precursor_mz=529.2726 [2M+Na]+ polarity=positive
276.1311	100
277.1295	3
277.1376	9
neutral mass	253.1426
formula	C12H19N3O3
fragments	276.1311 C12H19N3NaO3+
instrument	Bruker timsTOF Pro 2
collision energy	20 eV
ccs	234.4
